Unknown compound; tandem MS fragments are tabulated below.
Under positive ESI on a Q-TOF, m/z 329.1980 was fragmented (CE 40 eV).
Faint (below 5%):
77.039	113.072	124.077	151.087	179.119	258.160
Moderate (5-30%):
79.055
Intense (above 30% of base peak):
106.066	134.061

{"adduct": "[M+H]+", "neutral_mass": "328.1899", "precursor_ion": "C18H25N4O2+", "fragments": "134.061 C8H8NO+, 106.066 C7H8N+, 79.055 C6H7+, 77.039 C6H5+", "formula": "C18H24N4O2", "smiles": "c1(CC2CCC(NC(=O)c3ccc(C)nc3C)C2)nnc(CC)o1", "name": "N-[(1S,3R)-3-[(5-ethyl-1,3,4-oxadiazol-2-yl)methyl]cyclopentyl]-2,6-dimethylpyridine-3-carboxamide"}
